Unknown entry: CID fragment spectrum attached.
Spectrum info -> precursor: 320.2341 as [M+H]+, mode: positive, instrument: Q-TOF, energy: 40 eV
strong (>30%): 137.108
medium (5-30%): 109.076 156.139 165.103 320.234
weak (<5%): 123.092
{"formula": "C18H29N3O2", "name": "2-(1-ethyl-3,5-dimethyl-1H-pyrazol-4-yl)-1-[3-(oxan-4-yl)pyrrolidin-1-yl]ethan-1-one", "smiles": "CCn1nc(C)c(CC(=O)N2CCC(C3CCOCC3)C2)c1C"}
